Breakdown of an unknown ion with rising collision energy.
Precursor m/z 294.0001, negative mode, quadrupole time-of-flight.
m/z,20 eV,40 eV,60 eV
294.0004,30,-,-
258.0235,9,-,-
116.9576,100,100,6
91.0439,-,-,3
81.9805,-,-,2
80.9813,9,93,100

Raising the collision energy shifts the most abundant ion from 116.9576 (C4H2ClS-) to 80.9813 (C4HS-).
What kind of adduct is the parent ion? [M-H]-. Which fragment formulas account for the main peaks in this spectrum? 116.9576 C4H2ClS-; 80.9813 C4HS-. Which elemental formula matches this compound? C13H10ClNO3S. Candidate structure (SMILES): COC(=O)c1cccc(NC(=O)c2ccc(Cl)s2)c1.
